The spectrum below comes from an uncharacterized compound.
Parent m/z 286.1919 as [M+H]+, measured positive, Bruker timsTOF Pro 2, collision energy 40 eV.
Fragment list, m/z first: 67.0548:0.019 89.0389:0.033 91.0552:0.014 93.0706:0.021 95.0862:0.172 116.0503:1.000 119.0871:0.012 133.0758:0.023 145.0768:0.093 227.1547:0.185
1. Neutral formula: C17H23N3O
2. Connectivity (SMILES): N#Cc1ccc(CNC(CC(N)=O)C2CCCCC2)cc1
3. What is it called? 3-{[(4-cyanophenyl)methyl]amino}-3-cyclohexylpropanamide
